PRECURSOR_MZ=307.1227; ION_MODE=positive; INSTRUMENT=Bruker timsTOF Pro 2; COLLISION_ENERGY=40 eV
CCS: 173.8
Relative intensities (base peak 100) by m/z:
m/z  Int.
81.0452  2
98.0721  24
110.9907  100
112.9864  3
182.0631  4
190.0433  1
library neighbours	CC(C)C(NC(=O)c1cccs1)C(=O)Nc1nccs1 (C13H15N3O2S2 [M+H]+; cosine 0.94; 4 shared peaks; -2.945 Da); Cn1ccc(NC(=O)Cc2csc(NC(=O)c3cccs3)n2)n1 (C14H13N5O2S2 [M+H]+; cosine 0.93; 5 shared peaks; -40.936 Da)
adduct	[M+H]+
candidate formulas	C15H24Cl2O2 (+0.3 ppm), C9H21F2N2O5P (-0.6 ppm), C14H18N4O2S (+1.2 ppm), C9H21F3N4S2 (-1.8 ppm); 41 CHNOPSFCl formulas within 10 ppm
formula	C14H18N4O2S
fragments	182.0631 C9H12NOS+, 110.9907 C5H3OS+, 98.0721 C4H8N3+
name	3-methyl-N-(1-methyl-1H-pyrazol-3-yl)-2-[(thiophen-2-yl)formamido]butanamide
smiles	CC(C)C(NC(=O)c1cccs1)C(=O)Nc1ccn(C)n1
